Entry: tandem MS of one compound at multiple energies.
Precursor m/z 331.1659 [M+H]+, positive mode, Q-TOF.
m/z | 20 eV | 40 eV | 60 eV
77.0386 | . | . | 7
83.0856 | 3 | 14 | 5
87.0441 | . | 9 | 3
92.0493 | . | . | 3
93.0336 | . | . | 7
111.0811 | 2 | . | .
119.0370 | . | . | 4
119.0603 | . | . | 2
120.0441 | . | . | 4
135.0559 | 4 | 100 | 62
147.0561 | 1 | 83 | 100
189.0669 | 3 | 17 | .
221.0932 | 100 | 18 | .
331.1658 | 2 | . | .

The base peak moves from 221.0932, C11H13N2O3+, at the lowest energy to 147.0561, C8H7N2O+, at the highest.
Write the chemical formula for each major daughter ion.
221.0932 C11H13N2O3+; 189.0669 C10H9N2O2+; 147.0561 C8H7N2O+; 135.0559 C7H7N2O+; 83.0856 C6H11+
Identify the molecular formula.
C18H22N2O4
Putative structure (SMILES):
COC(=O)CCN(C(=O)CC1CCCC1)c1nc2ccccc2o1
